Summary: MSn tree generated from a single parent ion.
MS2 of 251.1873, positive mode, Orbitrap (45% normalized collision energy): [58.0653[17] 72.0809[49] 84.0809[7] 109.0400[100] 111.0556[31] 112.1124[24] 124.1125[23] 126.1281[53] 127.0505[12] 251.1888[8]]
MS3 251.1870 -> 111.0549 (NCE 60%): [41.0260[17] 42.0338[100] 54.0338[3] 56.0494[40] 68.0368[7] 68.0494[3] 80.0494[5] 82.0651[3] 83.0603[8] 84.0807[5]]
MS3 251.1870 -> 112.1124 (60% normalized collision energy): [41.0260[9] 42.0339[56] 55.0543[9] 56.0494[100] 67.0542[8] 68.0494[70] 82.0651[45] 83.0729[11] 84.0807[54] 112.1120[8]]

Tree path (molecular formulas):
C13H23N4O+ -(C8H16N2)-> C5H7N2O+
C13H23N4O+ -(C6H9N3O)-> C7H14N+
{"adduct": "[M+H]+", "formula": "C13H22N4O", "name": "N-[(1-ethylpiperidin-3-yl)methyl]-1-methyl-1H-pyrazole-3-carboxamide", "smiles": "O=C(NCC1CCCN(CC)C1)c1ccn(C)n1"}
